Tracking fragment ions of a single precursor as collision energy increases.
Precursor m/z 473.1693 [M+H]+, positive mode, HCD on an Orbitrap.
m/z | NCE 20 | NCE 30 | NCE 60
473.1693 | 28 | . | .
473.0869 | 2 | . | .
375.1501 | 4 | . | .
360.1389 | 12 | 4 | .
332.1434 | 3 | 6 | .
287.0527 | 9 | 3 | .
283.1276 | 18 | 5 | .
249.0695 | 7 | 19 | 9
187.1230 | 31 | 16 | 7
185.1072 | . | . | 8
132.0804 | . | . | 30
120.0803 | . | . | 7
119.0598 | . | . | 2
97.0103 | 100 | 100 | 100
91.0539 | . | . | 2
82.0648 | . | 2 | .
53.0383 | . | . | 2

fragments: 360.1389 C18H22N3O3S+; 249.0695 C12H13N2O2S+; 187.1230 C12H15N2+; 97.0103 C5H5S+
formula: C23H28N4O3S2
smiles: Cc1ccc(-n2nc(C)c(S(=O)(=O)N3CCC(C(=O)NCc4cccs4)CC3)c2C)cc1
